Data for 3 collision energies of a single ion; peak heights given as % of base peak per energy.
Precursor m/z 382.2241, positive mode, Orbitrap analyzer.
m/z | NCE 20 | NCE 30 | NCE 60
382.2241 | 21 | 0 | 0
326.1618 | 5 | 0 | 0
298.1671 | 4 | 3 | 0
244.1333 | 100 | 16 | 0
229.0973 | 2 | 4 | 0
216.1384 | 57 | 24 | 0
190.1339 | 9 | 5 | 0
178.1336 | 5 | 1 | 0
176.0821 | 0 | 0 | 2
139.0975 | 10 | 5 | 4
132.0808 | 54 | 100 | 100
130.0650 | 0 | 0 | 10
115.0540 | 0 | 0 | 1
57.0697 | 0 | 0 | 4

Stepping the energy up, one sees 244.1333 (C15H18NO2+) lose its lead to 132.0808 (C9H10N+).
Q: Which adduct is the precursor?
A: [M+H]+
Q: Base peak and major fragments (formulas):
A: 244.1333 C15H18NO2+, 216.1384 C14H18NO+, 132.0808 C9H10N+, 130.0650 C9H8N+
Q: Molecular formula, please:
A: C21H27N5O2
Q: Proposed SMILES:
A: Cc1nnc2n1CCN(C(=O)C1Cc3ccccc3CN1C(=O)CC(C)C)C2
